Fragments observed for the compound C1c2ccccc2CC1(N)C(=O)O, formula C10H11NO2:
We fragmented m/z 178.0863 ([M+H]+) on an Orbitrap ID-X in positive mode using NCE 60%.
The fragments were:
mz: 79.0539; intensity: 0.04; id: C6H7+
mz: 86.0033; intensity: 0.26
mz: 91.0539; intensity: 0.32; id: C7H7+
mz: 103.0540; intensity: 0.03; id: C8H7+
mz: 105.0696; intensity: 0.10; id: C8H9+
mz: 115.0539; intensity: 1.00; id: C9H7+
mz: 116.0618; intensity: 0.03; id: C9H8+
mz: 117.0570; intensity: 0.63; id: C8H7N+
mz: 117.0692; intensity: 0.08; id: C9H9+
mz: 130.0649; intensity: 0.12; id: C9H8N+
mz: 131.0727; intensity: 0.06; id: C9H9N+
mz: 132.0805; intensity: 0.49; id: C9H10N+
